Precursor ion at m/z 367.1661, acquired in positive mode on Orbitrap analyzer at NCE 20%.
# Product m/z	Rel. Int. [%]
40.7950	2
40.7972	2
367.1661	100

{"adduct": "[M+H]+", "neutral_mass": "366.1593", "formula": "C22H18N6"}
